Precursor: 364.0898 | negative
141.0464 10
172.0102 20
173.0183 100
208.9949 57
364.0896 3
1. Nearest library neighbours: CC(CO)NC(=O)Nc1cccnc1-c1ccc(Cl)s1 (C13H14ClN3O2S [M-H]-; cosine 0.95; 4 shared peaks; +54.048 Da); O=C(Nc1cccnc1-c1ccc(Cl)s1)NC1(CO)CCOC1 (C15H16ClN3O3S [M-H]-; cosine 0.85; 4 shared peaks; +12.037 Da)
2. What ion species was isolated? [M-H]-
3. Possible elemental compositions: C14H15N5O7 (-0.2 ppm), C17H20ClN3O2S (+1.6 ppm), C12H21Cl2N7S (+4.0 ppm), C9H16ClF4N7O2 (-5.3 ppm), C10H17ClFN9OS (+5.9 ppm); 115 CHNOPSFCl formulas within 10 ppm
4. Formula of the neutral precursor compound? C17H20ClN3O2S
5. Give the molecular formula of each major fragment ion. 208.9949 C9H6ClN2S-, 173.0183 C9H5N2S-, 172.0102 C9H4N2S-
6. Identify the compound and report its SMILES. C1CC(CO)CCC1NC(=O)Nc1cccnc1-c1ccc(Cl)s1
7. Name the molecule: 1-[2-(5-chlorothiophen-2-yl)pyridin-3-yl]-3-[(1s,4s)-4-(hydroxymethyl)cyclohexyl]urea
8. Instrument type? Bruker timsTOF Pro 2
9. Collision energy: 20/40/60 eV combined
10. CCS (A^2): 186.4
